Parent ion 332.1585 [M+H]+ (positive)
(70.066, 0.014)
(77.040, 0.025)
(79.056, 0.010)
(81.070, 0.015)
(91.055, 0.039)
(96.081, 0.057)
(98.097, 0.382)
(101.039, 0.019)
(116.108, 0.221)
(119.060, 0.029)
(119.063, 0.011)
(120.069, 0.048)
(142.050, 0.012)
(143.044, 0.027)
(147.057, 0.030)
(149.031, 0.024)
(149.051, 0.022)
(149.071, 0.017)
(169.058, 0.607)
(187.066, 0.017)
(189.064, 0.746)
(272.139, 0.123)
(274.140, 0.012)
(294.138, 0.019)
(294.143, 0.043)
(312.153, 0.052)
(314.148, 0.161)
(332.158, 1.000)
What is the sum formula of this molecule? C15H20F3N3O2. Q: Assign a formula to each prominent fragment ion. 189.064 C8H8F3N2+; 116.108 C6H14NO+; 98.097 C6H12N+. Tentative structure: C1Cc2[nH]nc(C(F)(F)F)c2CC1C(=O)N1CCCC(O)CC1. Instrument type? Bruker timsTOF Pro 2. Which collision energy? stepped 20/40/60 eV. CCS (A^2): 171.5.
